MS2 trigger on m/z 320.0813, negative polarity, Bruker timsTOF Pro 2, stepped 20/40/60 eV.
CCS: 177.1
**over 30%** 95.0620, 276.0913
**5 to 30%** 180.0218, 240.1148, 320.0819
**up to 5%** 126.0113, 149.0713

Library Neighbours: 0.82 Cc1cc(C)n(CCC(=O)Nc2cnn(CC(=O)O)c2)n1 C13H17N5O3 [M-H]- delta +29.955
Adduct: [M-H]-
Formula: C15H16ClN3O3
Smiles: Cc1cc(C)n(CCC(=O)Nc2cc(Cl)cc(C(=O)O)c2)n1
